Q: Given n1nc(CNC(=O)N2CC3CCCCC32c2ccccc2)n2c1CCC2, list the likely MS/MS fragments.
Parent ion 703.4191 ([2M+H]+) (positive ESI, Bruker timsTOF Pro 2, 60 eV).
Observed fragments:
strong (>30%): 165.0780 [C7H9N4O+] 139.0985 [C6H11N4+]
medium (5-30%): 352.2129 [C20H26N5O+] 122.0717 [C6H8N3+] 194.1061
weak (<5%): 187.0580 110.0722 [C5H8N3+]
